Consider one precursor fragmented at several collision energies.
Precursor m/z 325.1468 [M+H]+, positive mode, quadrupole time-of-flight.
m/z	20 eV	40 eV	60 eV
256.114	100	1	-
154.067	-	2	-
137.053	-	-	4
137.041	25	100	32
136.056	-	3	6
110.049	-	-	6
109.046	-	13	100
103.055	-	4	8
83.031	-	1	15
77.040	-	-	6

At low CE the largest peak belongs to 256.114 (C16H15FNO+); by high CE, 109.046 (C7H6F+) is largest.
Q: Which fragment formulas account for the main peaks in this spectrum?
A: 256.114 C16H15FNO+, 137.041 C8H6FO+, 109.046 C7H6F+
Q: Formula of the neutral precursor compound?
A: C18H17FN4O
Q: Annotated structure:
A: c1ccccc1C(Cn1cncn1)NC(=O)c1ccc(C)c(F)c1
